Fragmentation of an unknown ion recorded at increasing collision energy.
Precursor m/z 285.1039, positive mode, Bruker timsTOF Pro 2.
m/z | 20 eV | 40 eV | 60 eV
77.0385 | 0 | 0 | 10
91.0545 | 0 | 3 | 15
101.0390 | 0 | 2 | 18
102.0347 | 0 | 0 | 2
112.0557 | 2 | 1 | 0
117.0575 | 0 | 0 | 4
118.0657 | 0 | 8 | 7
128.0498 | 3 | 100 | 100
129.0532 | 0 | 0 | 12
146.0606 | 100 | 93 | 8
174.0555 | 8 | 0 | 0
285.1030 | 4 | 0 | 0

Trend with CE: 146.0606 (C9H8NO+) dominant early, 128.0498 (C9H6N+) dominant late.
1. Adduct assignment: [M+H]+
2. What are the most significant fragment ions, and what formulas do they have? 146.0606 C9H8NO+; 128.0498 C9H6N+; 101.0390 C8H5+; 91.0545 C7H7+
3. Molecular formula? C16H13FN2O2
4. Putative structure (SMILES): O=C1CC(C(=O)Nc2ccccc2F)c2ccccc2N1
